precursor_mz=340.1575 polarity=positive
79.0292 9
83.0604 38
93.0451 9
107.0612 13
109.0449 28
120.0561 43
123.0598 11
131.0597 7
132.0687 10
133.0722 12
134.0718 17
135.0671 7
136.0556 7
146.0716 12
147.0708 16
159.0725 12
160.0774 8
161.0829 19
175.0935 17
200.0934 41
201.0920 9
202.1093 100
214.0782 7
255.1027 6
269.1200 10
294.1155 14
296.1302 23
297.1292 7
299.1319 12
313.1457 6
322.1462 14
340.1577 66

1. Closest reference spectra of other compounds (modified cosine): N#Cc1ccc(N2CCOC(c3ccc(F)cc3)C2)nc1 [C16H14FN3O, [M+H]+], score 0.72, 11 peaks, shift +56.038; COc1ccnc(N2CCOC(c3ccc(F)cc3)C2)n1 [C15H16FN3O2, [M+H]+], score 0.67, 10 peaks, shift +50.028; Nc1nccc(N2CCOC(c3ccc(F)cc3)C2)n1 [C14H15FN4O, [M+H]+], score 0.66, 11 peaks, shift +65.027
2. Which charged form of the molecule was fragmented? [M+H]+
3. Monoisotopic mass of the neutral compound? 339.1495
4. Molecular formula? C18H18FN5O
5. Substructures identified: benzene ring, morpholine, pyrazole, aryl fluoride
6. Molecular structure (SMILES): c1cn(-c2ccc(N3CCOC(c4cccc(F)c4)C3)nn2)nc1C
7. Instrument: Bruker timsTOF Pro 2
8. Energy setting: 40 eV
9. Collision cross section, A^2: 185.0
